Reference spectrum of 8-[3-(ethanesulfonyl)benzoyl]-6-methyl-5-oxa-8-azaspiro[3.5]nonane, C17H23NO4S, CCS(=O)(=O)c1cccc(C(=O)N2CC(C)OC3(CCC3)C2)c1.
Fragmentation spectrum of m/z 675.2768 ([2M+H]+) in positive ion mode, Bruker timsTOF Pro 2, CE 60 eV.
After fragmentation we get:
+++ [above 30% of base peak]: 124.1127	197.0273	338.1423 | ++ [5-30%]: 254.0838	255.0692	320.1315 | + [below 5%]: 86.0607	96.0806	272.0935
CCS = 248.5
